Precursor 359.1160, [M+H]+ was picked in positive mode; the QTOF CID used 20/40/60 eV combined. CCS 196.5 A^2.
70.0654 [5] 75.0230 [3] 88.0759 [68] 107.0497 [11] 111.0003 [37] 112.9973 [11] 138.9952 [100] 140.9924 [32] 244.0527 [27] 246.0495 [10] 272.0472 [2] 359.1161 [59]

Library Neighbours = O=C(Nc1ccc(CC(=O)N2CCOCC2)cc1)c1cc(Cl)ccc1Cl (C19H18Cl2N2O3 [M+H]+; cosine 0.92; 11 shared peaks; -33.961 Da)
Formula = C19H19ClN2O3
Groups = amide; benzene ring; morpholine; aryl chloride
Smiles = c1ccc(Cl)cc1C(=O)Nc1ccc(CC(=O)N2CCOCC2)cc1
Name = 3-chloro-N-{4-[2-(morpholin-4-yl)-2-oxoethyl]phenyl}benzamide
